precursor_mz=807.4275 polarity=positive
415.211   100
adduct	[2M+Na]+
neutral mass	392.2212
formula	C23H28N4O2
precursor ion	C46H56N8NaO4+
fragments	415.211 C23H28N4NaO2+
instrument	Bruker timsTOF Pro 2
collision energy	60 eV
ccs	288.9
